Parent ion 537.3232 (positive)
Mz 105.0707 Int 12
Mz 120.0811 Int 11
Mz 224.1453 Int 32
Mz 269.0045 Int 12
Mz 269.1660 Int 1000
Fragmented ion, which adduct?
[2M+H]+
Which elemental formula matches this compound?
C17H20N2O
SMILES:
Cc1ccc(CNC(=O)C(N)Cc2ccccc2)cc1
Instrument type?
Bruker timsTOF Pro 2
Energy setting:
20 eV
Collision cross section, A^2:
230.0
